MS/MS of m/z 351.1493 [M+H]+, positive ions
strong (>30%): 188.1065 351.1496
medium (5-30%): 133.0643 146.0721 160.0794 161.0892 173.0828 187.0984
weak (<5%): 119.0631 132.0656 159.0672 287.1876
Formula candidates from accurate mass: C16H20ClFN6 (-0.5 ppm), C17H28Cl2O3 (+1.4 ppm), C16H22N4O3S (+2.2 ppm), C8H18F4N8O3 (-5.1 ppm), C13H24Cl2N6O (+9.0 ppm); 72 CHNOPSFCl formulas within 10 ppm. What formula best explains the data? C16H22N4O3S. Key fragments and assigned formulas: 187.0984 C10H11N4+, 173.0828 C9H9N4+, 159.0672 C8H7N4+, 146.0721 C8H8N3+. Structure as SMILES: CCn1cnnc1-c1cccc(NS(=O)(=O)CC2CCCCO2)c1. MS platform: Bruker timsTOF Pro 2. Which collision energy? 20/40/60 eV combined. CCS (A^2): 185.3.
